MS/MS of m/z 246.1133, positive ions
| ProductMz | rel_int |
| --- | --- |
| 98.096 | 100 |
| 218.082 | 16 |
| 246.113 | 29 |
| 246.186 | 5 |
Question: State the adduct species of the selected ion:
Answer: [M]+
Question: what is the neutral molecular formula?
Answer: C14H16NO3+
Question: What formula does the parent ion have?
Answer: C14H16NO3+
Question: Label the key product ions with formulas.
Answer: 218.082 C12H12NO3+
Question: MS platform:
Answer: Orbitrap ID-X
Question: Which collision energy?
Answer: NCE 20%
